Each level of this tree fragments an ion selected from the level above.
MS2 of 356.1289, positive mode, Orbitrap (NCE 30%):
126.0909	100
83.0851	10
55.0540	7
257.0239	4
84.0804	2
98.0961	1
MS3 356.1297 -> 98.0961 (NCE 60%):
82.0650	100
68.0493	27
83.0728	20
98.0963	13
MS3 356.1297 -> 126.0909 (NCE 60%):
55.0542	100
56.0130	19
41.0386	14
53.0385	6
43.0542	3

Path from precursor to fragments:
C17H24Cl2N3O+ -(C11H12Cl2N2O)-> C6H12N+
C17H24Cl2N3O+ -(C10H12Cl2N2)-> C7H12NO+
Which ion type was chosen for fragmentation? [M+H]+. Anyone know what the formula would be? C17H23Cl2N3O. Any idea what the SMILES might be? CC1CCN(C(=O)N2CCN(c3cc(Cl)ccc3Cl)CC2)CC1.
